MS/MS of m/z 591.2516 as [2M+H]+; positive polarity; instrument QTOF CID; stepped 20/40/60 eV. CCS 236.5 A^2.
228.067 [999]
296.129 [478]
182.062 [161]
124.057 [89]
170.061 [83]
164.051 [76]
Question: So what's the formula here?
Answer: C15H18FNO4
Question: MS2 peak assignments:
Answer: 296.129 C15H19FNO4+, 228.067 C10H11FNO4+, 182.062 C9H9FNO2+, 170.061 C8H9FNO2+, 164.051 C9H7FNO+
Question: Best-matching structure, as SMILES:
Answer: C(=O)(COC1CCCC1)Nc1ccc(CC(=O)O)c(F)c1
